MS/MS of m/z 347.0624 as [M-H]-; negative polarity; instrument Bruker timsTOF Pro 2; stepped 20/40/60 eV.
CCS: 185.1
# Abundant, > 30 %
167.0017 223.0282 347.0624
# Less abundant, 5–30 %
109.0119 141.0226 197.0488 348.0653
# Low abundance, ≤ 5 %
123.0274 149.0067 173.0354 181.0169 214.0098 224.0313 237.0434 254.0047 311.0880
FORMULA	C17H17ClN2O2S
FRAGMENTS	223.0282 C10H8ClN2O2-, 197.0488 C9H10ClN2O-, 167.0017 C7H4ClN2O-, 141.0226 C6H6ClN2-, 109.0119 C6H5S-
GROUPS	amide, thioether, benzene ring, aryl chloride
NAME	N-{4-chloro-3-[2-(phenylsulfanyl)acetamido]phenyl}propanamide
SMILES	c1(NC(=O)CSc2ccccc2)cc(NC(=O)CC)ccc1Cl
